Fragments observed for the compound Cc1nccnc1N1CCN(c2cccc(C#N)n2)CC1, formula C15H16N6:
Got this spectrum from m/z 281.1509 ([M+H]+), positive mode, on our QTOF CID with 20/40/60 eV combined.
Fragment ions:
93.0457|7% 95.0611|19% 96.0685|9% 103.0297|18% 109.0765|10% 119.0609|4% 120.0566|6% 136.0875|41% 146.0718|36% 158.0718|4% 172.0874|13% 281.1524|100%
CCS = 157.7
